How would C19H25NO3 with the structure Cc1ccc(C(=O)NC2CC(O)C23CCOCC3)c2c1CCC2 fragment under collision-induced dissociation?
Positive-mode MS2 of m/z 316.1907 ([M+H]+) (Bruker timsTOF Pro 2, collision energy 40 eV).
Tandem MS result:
peak_mz	relative abundance
159.081	999
131.086	351
91.054	99
116.062	51
129.070	34
Ion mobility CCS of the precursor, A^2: 176.7
